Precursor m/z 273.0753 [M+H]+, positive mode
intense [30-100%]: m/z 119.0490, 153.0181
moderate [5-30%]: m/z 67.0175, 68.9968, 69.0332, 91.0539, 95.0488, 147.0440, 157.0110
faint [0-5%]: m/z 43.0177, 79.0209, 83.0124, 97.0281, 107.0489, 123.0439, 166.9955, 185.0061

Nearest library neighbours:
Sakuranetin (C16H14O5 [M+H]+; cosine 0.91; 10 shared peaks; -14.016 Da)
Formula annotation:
C15H12O5
Exercise: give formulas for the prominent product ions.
153.0181 C7H5O4+; 147.0440 C9H7O2+; 119.0490 C8H7O+; 95.0488 C6H7O+; 91.0539 C7H7+
Interpret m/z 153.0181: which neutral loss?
C8H8O
Characteristic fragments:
147.0440 = coumaroyl acylium, 91.0539 = benzyl/tropylium
Title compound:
naringenin chalcone
SMILES:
c1(O)cc(O)cc(O)c1C(=O)C=Cc1ccc(O)cc1
Which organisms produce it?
Streptomyces venezuelae, Salvia xalapensis, Salvia leucantha and others
Instrument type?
Orbitrap ID-X
CE:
NCE 60%
